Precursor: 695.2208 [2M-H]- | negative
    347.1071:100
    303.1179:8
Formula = C17H20N2O4S
Instrument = Bruker timsTOF Pro 2
Collision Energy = 20 eV
Ccs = 246.3
